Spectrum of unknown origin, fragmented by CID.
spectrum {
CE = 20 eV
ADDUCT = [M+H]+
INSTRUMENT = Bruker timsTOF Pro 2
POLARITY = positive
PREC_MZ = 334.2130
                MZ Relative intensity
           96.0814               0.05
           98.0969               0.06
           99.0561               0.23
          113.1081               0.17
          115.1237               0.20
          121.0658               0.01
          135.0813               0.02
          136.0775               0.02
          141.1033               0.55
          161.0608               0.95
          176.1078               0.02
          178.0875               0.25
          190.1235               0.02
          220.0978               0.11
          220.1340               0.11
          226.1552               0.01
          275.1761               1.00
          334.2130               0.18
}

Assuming [M+H]+, what neutral mass results? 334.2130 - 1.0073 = 333.2057 Da.
Of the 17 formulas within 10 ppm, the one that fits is C18H27N3O3 (+1.4 ppm, RDBE 7).
Working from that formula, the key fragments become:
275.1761 C16H23N2O2+, loss of C2H5NO
220.1340 C13H18NO2+, loss of C5H10N2O
220.0978 C12H14NO3+, loss of C6H14N2
178.0875 C10H12NO2+, loss of C8H16N2O
161.0608 C10H9O2+, loss of C8H19N3O
141.1033 C7H13N2O+, loss of C11H15NO2
115.1237 C6H15N2+, loss of C12H13NO3
113.1081 C6H13N2+, loss of C12H15NO3
99.0561 C4H7N2O+, loss of C14H21NO2
Solution: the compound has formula C18H27N3O3 and SMILES COc1ccc(C(CC(=O)N2CCC(N)CC2C)NC(C)=O)cc1.
